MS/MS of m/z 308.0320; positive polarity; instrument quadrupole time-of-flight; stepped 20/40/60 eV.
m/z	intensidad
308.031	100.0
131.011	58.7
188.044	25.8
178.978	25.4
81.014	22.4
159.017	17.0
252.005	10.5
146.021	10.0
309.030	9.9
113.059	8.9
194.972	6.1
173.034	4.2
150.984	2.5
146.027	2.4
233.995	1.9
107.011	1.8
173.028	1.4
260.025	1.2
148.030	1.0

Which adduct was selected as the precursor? [M+H]+. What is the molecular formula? C10H8F3N3O3S. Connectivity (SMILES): c1(S(=O)(=O)Nc2noc(CC)n2)cc(F)c(F)c(F)c1.
